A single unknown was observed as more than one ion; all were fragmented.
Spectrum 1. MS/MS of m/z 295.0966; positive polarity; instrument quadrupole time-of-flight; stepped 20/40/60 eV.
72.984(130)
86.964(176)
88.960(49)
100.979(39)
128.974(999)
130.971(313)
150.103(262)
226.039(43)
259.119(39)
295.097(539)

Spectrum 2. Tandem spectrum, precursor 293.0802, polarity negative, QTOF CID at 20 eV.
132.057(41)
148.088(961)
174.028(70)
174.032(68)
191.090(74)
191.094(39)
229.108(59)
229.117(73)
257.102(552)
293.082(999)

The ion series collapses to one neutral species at 294.0893 from 295.0966 as [M+H]+; 294.0875 from 293.0802 as [M-H]-.
1. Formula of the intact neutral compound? C13H15ClN4O2
2. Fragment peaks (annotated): from the [M-H]- precursor, 257.102 C13H13N4O2-, 229.108 C12H13N4O-, 174.032 C7H9ClNO2-, 148.088 C8H10N3-, 132.057 C7H6N3-
3. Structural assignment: Cc1nc(C2CCCCN2C(=O)c2ccoc2Cl)n[nH]1
